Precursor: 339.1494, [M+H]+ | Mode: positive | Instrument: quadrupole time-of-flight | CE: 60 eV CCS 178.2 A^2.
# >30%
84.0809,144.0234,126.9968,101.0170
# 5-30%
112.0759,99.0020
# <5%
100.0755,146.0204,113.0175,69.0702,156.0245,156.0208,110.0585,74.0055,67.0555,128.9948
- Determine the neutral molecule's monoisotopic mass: 338.1413
- PRECURSOR_FORMULA: C15H23N4O3S+
- Major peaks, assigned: 144.0234 C4H6N3OS+, 126.9968 C4H3N2OS+, 113.0175 C4H5N2S+, 112.0759 C6H10NO+, 101.0170 C3H5N2S+, 100.0755 C5H10NO+, 99.0020 C3H3N2S+, 84.0809 C5H10N+
- Any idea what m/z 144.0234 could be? C4H6N3OS+
- What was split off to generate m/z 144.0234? C11H17NO2
- What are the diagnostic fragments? 84.0809 = tetrahydropyridinium (piperidine type)
- Formula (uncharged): C15H22N4O3S
- What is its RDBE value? 7
- Contained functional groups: amide, piperidine, thiazole
- Molecular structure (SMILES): CC(C)(C)C(=O)N1CCCC(C(=O)Nc2ncc(C(N)=O)s2)C1
- Assigned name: N-(5-carbamoyl-1,3-thiazol-2-yl)-1-(2,2-dimethylpropanoyl)piperidine-3-carboxamide
